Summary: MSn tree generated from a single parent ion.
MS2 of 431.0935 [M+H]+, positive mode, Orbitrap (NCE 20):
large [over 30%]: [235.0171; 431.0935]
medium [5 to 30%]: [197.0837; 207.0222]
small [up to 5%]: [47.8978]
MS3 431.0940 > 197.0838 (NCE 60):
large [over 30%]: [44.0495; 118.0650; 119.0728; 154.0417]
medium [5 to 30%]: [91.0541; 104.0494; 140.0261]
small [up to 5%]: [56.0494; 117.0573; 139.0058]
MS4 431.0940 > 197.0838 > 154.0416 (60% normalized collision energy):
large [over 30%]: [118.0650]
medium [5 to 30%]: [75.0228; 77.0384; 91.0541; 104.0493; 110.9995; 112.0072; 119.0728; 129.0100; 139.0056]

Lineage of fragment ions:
C20H20ClN4O3S+ -(C10H6N2O3S)-> C10H14ClN2+ -(C2H5N)-> C8H9ClN+
Proposed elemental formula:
C20H19ClN4O3S
Structure, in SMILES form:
c1cc(Cl)cc(N2CCN(C(=O)Cc3csc(NC(=O)c4ccco4)n3)CC2)c1
